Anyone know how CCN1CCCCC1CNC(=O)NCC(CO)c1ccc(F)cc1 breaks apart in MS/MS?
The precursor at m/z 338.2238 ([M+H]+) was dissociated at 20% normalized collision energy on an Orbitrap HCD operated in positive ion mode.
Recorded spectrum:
{"m_z": [100.1117, 109.1007, 126.1276, 138.0911, 143.1542, 169.1337, 192.1133, 338.2248],
 "rel": [4, 4, 8, 2, 41, 100, 7, 87],
 "ann": ["C6H14N+", "C8H13+", "C8H16N+", "C8H12NO+", "C8H19N2+", "C9H17N2O+", "C10H14N3O+", "C18H29FN3O2+"]}
